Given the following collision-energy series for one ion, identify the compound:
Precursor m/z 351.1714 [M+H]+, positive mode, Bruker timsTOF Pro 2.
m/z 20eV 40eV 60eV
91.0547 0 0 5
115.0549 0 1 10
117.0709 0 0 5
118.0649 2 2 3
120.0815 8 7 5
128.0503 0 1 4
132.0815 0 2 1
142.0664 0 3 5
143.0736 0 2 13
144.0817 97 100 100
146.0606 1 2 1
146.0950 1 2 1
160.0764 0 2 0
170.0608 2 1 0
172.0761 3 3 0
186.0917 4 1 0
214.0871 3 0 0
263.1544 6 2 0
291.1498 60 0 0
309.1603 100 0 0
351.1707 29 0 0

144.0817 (C10H10N+) becomes the base peak at high energy, while 309.1603 (C19H21N2O2+) holds that role at low energy.
{"fragments": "309.1603 C19H21N2O2+; 291.1498 C19H19N2O+; 144.0817 C10H10N+; 143.0736 C10H9N+", "formula": "C21H22N2O3", "smiles": "CC(=O)OCCc1cccc(NC(=O)Cc2c[nH]c3cccc(C)c23)c1", "name": "2-{3-[2-(4-methyl-1H-indol-3-yl)acetamido]phenyl}ethyl acetate"}
